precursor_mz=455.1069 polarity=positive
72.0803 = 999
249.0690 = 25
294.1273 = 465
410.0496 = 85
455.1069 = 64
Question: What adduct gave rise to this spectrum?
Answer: [M+H]+
Question: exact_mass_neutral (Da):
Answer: 454.0997
Question: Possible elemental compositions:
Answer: C20H24Cl2N4O2S (-0.2 ppm), C11H28ClN6O5PS2 (+1.6 ppm), C17H30Cl2F2O3S2 (+3.2 ppm), C14H18F4N8OS2 (+3.3 ppm); 179 CHNOPSFCl formulas within 5 ppm
Question: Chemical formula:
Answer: C20H24Cl2N4O2S
Question: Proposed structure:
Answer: CN(C)CCn1c2c(c(SCC(=O)Nc3ccc(Cl)c(Cl)c3)nc1=O)CCCC2
Question: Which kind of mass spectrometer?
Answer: Orbitrap ID-X
Question: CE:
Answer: 20% (normalized)
